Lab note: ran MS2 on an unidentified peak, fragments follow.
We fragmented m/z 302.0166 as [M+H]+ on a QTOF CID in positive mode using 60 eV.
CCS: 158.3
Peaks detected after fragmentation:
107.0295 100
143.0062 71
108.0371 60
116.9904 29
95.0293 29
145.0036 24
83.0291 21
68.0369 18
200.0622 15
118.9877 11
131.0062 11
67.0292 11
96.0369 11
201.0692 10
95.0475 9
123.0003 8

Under [M+H]+, neutral M equals 302.0166 - 1.0073 = 301.0093 Da.
Entry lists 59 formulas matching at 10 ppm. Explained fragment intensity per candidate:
C7H10F2N3O4PS -1.5 ppm, 95%
C11H9ClFN3O2S +1.7 ppm, 100%
C10H9FN3O3PS +2.3 ppm, 97%
C9H14ClFNO3PS -3.8 ppm, 96%
Of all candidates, C11H9ClFN3O2S explains the product ions best (+1.7 ppm, RDBE 8).
Proposed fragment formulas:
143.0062 C7H5ClF+, loss of C4H5N3O2S
131.0062 C6H5ClF+, loss of C5H5N3O2S
108.0371 C7H5F+, loss of C4H5ClN3O2S
107.0295 C7H4F+, loss of C4H6ClN3O2S
95.0293 C6H4F+, loss of C5H6ClN3O2S
Correct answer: Cc1cc(S(=O)(=O)Nc2ncccn2)c(Cl)cc1F with formula C11H9ClFN3O2S
